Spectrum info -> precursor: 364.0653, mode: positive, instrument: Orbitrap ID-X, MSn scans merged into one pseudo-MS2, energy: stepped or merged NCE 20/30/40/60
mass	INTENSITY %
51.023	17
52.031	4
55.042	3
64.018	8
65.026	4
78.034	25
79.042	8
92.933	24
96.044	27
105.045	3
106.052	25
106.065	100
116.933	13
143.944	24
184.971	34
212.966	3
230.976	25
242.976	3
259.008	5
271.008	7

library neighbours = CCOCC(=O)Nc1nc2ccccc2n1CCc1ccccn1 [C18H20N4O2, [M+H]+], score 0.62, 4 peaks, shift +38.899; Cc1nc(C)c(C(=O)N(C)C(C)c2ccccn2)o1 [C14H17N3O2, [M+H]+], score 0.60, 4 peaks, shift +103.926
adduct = [M+H]+
formula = C16H18BrN3O2
groups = ester, pyridine, aryl bromide
smiles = CCOC(=O)c1nc(N(C)CCc2ccccn2)ccc1Br
